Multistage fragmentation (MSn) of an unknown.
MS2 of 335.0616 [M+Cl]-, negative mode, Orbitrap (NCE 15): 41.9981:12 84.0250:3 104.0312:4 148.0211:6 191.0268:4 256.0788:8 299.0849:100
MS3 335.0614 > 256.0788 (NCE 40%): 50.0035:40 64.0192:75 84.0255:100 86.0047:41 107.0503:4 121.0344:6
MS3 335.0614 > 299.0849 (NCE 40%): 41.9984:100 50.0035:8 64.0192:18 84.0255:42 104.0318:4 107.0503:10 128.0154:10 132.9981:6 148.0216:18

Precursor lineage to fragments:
C13H14ClF2N2O4- -(CH2ClNO)-> C12H12F2NO3-
C13H14ClF2N2O4- -(ClH)-> C13H13F2N2O4-
Question: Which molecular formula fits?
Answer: C13H14F2N2O4
Question: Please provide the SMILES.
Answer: NC(=O)C(F)(F)C1(O)CN(C(=O)OCc2ccccc2)C1
